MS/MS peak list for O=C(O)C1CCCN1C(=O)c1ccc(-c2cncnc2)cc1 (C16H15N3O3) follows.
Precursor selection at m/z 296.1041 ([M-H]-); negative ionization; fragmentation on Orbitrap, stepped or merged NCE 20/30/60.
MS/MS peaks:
strong (>30%): 155.061 173.071 252.113 296.103
medium (5-30%): 96.045 196.087 224.082 224.118 250.098
weak (<5%): 222.066 222.103
